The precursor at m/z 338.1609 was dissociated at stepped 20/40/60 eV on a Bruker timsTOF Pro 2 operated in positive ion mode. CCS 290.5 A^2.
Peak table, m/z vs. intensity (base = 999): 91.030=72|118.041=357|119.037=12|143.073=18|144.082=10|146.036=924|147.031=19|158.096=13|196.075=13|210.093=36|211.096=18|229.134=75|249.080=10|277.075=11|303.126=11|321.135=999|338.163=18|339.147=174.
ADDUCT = [M+H]+
NEUTRAL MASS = 337.1539
PRECURSOR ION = C18H20N5O2+
FRAGMENTS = 321.135 C18H17N4O2+; 146.036 C7H4N3O+; 118.041 C6H4N3+
NEUTRAL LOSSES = H3N (ammonia) to 321.135
FORMULA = C18H19N5O2
RDBE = 12
GROUPS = amide; benzene ring; pyrazole; pyrimidine
SMILES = CCc1ccc(CC)c(NC(=O)c2ccnc3c(C(N)=O)cnn23)c1
